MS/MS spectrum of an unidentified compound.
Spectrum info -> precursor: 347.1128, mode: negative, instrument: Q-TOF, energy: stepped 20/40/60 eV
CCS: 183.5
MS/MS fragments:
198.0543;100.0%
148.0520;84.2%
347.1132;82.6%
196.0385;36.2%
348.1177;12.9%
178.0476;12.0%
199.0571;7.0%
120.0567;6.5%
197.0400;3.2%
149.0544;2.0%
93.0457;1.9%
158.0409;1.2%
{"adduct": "[M-H]-", "formula": "C17H15F3N4O", "smiles": "c1cc(CNC(=O)c2cc3cc(C(F)(F)F)ccc3n2C)nc(C)n1", "name": "1-methyl-N-[(2-methylpyrimidin-4-yl)methyl]-5-(trifluoromethyl)-1H-indole-2-carboxamide"}
